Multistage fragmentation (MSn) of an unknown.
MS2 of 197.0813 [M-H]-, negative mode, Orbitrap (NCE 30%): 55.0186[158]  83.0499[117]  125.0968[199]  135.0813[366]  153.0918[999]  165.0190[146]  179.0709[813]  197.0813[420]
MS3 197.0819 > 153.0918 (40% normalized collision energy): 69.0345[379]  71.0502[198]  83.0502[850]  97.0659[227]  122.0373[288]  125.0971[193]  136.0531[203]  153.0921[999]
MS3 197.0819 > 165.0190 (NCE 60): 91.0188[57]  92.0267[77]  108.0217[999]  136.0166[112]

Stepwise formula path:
C10H13O4- -(CO2)-> C9H13O2-
C10H13O4- -(C2H8)-> C8H5O4-
Q: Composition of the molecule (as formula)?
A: C10H14O4
Q: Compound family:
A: Fatty Acyls / Fatty acids and conjugates
Q: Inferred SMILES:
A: C1(C)=C(CCCCC(=O)O)COC1=O
Q: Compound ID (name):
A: 5-(4-methyl-5-oxo-2H-furan-3-yl)pentanoic acid
